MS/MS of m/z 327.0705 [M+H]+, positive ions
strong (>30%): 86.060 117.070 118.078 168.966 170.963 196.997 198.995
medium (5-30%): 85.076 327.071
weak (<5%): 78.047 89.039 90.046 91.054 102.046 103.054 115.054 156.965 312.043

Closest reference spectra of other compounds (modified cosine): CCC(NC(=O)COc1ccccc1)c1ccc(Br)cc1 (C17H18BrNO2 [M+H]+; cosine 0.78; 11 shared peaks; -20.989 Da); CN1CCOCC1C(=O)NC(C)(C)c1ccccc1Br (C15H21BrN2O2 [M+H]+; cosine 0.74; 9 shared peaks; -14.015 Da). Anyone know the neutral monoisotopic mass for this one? 326.0630. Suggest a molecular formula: C14H19BrN2O2. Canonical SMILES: CC(C)(C(=O)NCCCC(N)=O)c1ccc(Br)cc1. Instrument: Bruker timsTOF Pro 2. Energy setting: stepped 20/40/60 eV. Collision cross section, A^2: 170.7.
